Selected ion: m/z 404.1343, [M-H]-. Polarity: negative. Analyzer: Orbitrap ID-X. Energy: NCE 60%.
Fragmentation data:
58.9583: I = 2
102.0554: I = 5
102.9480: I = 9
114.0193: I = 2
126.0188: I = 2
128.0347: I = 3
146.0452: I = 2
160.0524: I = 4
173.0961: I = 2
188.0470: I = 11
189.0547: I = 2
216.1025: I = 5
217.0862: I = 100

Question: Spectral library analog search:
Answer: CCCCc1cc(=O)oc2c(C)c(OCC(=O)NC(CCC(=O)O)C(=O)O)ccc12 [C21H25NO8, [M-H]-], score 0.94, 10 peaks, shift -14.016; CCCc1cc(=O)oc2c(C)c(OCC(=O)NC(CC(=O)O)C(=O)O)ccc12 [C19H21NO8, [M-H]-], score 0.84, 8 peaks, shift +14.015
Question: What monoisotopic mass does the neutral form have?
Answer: 405.1424
Question: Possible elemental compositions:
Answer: C19H18F3N5O2 (+0.8 ppm), C20H23NO8 (-2.0 ppm), C16H34Cl2NO2PS (-2.3 ppm), C17H23F3N3O3P (-3.3 ppm); 70 CHNOPSFCl formulas within 5 ppm
Question: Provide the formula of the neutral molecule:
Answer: C20H23NO8
Question: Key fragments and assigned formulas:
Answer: 217.0862 C13H13O3-, 216.1025 C13H14NO2-, 188.0470 C11H8O3-
Question: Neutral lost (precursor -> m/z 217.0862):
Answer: C7H9NO5
Question: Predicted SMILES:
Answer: C(CC(NC(=O)COc1ccc2c(CCC)cc(=O)oc2c1C)C(=O)O)C(=O)O
Question: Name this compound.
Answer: EiM07-16914
